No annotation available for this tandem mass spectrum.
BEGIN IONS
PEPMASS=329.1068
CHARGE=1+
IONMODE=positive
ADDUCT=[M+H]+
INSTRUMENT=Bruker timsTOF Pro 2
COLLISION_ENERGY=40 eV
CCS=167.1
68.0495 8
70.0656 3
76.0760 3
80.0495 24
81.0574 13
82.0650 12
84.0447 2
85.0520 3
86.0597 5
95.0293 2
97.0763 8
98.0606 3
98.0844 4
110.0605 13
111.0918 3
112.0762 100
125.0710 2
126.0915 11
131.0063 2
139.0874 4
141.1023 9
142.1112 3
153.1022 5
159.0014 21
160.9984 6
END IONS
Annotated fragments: 159.0014 C7H5ClFO+; 112.0762 C6H10NO+; 80.0495 C5H6N+. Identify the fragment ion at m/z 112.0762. C6H10NO+. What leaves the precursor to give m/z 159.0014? C8H14N2O2. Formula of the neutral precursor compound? C15H18ClFN2O3. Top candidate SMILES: CN1CCOC2CN(C(=O)COc3ccc(F)cc3Cl)CC21. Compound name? 1-[(4aS,7aR)-4-methyl-octahydropyrrolo[3,4-b][1,4]oxazin-6-yl]-2-(2-chloro-4-fluorophenoxy)ethan-1-one.
